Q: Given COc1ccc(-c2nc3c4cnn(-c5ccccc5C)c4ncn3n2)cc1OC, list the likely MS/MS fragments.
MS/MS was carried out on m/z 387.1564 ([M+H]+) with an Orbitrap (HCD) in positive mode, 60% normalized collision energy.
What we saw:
Mid-size peaks [5–30 %] | 179.082 163.050 251.104 [C13H11N6+] 209.082 148.039
Big peaks [> 30 %] | 371.125 [C20H15N6O2+] 343.130 [C19H15N6O+] 152.071
